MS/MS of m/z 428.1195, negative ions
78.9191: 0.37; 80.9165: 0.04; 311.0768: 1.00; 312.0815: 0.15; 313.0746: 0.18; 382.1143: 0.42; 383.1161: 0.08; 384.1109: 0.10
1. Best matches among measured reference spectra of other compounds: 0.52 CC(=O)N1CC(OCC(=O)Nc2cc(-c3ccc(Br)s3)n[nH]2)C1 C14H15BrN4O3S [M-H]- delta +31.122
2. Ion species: [M+HCOO]-
3. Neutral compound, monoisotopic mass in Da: 383.1208
4. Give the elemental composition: C17H26BrN3O2
5. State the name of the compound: N-[1-(3-bromophenyl)ethyl]-2-[(ethylcarbamoyl)amino]hexanamide
6. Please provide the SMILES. CCCCC(NC(=O)NCC)C(=O)NC(C)c1cccc(Br)c1
7. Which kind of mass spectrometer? Bruker timsTOF Pro 2
8. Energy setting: stepped 20/40/60 eV
9. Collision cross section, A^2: 197.6
